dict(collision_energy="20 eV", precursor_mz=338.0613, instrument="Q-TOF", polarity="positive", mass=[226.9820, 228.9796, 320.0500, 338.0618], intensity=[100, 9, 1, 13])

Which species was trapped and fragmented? [M+H]+
Which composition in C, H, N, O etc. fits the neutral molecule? C13H16BrN5O
What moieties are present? amide, pyridine, pyrazole, aryl bromide
SMILES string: CCn1cc(NC(=O)c2cc(Br)cnc2N(C)C)cn1
Name: 5-bromo-2-(dimethylamino)-N-(1-ethyl-1H-pyrazol-4-yl)pyridine-3-carboxamide
